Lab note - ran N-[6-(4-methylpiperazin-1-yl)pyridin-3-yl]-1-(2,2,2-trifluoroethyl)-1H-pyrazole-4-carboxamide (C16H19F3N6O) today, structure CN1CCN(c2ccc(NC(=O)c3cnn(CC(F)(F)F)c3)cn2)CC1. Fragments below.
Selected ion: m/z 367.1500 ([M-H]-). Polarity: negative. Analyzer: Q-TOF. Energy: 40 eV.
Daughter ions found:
68.995  5 <CF3->
82.010  8
89.014  12 <C5HN2->
102.015  6
109.021  100 <C5H2FN2->
127.996  3
129.028  56
133.065  4
149.034  42 <C5H4F3N2->
191.129  3 <C10H15N4->
215.131  5
